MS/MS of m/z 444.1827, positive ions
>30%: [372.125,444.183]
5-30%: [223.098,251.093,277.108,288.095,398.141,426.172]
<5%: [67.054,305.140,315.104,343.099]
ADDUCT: [M+H]+
CANDIDATE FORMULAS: C15H29N3O12 (+0.7 ppm), C25H22FN5O2 (-0.7 ppm), C13H31ClN9O2PS (+1.5 ppm), C14H25ClF3N9O2 (-4.0 ppm); 85 CHNOPSFCl formulas within 5 ppm
FORMULA: C25H22FN5O2
FRAGMENTS: 426.172 C25H21FN5O+, 398.141 C23H17FN5O+, 372.125 C21H15FN5O+
SMILES: O=C1Cc2cc(-c3c(-c4ccc(F)cc4)nn4c(N5CCC(O)CC5)nccc34)ccc2N1
INSTRUMENT: Orbitrap ID-X
COLLISION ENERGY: merged NCE 20/45/60
